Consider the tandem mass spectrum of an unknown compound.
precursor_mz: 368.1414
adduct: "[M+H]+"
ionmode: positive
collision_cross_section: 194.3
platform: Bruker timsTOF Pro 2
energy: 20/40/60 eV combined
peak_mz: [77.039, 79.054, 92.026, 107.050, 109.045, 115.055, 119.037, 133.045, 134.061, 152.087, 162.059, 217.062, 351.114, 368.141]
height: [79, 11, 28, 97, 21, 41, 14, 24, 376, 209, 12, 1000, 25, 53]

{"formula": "C20H18FN3O3", "smiles": "COc1ccc(-n2cc(O)c(C(=O)NC3(c4cccc(F)c4)CC3)n2)cc1"}
